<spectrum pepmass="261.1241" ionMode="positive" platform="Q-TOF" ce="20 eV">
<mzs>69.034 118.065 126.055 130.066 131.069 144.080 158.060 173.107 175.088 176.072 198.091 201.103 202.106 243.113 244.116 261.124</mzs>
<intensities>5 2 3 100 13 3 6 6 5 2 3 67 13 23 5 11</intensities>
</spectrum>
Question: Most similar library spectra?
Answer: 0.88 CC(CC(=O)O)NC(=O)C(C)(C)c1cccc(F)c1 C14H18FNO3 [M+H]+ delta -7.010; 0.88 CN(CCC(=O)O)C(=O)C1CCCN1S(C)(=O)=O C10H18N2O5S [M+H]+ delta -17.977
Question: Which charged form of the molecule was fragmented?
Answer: [M+H]+
Question: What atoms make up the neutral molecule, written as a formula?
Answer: C14H16N2O3
Question: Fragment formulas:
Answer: 243.113 C14H15N2O2+; 201.103 C12H13N2O+; 130.066 C9H8N+
Question: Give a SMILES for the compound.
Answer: c1ccc2ccn(CC(=O)NC(C)CC(=O)O)c2c1
